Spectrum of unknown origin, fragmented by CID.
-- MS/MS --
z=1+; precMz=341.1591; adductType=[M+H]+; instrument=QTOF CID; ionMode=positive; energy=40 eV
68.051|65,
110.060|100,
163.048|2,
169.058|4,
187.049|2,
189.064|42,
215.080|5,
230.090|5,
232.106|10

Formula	C16H19F3N4O
Name	1-[(3,5-dimethyl-1,2-oxazol-4-yl)methyl]-4-[6-(trifluoromethyl)pyridin-2-yl]piperazine
Smiles	Cc1noc(C)c1CN1CCN(c2cccc(C(F)(F)F)n2)CC1
